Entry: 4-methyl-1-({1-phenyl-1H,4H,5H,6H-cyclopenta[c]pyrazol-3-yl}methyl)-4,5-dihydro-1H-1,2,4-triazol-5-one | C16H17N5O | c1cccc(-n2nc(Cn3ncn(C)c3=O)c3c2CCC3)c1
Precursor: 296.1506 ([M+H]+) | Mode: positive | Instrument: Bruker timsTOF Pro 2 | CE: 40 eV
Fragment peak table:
77.039 2 C6H5+
104.050 4 C7H6N+
117.058 5
130.066 5
142.066 2
156.082 16
168.079 2
169.079 5
170.097 7
182.085 3 C12H10N2+
196.100 2 C13H12N2+
197.108 100 C13H13N2+
CCS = 169.1
